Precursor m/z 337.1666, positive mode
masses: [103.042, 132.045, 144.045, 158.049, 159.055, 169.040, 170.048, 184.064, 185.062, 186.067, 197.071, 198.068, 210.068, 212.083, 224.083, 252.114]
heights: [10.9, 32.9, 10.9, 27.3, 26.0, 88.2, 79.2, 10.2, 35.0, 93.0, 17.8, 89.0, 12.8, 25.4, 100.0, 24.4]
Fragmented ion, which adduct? [M+H]+
State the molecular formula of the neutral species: C19H20N4O2
Give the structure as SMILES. O=C1CC(C2CCCCN2c2ncnc3c2oc2ccccc23)CN1
Instrument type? Bruker timsTOF Pro 2
Collision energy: 60 eV
CCS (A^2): 177.8
